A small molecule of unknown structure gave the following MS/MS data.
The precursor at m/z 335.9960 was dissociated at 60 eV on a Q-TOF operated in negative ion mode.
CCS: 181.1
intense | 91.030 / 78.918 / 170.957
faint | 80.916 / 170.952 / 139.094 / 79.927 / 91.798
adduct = [M-H]-
neutral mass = 337.0038
precursor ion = C11H10BrF3N3O-
fragments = 91.030 C5H3N2-, 78.918 Br-
diagnostic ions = 78.918 = bromide
formula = C11H11BrF3N3O
rdbe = 6
groups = urea, pyridine, trifluoromethyl, aryl bromide
smiles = O=C(Nc1ccncc1Br)NC1(C(F)(F)F)CCC1
